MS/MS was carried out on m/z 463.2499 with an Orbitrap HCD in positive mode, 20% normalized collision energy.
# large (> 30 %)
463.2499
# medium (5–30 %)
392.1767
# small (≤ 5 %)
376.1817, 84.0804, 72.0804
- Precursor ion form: [M+H]+
- Deduce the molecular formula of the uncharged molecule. C27H31FN4O2
- Putative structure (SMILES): O=C(NCCN1CCCC1)c1cc(-c2ccc(CN3CCOCC3)cc2)nc2ccc(F)cc12
